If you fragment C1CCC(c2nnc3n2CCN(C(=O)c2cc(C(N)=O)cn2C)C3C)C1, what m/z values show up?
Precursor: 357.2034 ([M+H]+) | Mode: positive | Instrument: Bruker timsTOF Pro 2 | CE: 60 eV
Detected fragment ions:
108.046 ... 29 [C6H6NO+], 123.057 ... 11 [C6H7N2O+], 133.041 ... 14 [C7H5N2O+], 151.051 ... 74 [C7H7N2O2+], 164.119 ... 47 [C9H14N3+], 177.067 ... 15 [C9H9N2O2+], 191.130 ... 28 [C10H15N4+], 201.078 ... 47, 205.146 ... 100 [C11H17N4+], 233.140 ... 10 [C12H17N4O+], 310.131 ... 13 [C16H16N5O2+], 325.154 ... 18 [C17H19N5O2+]
Ion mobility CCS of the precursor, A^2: 193.8
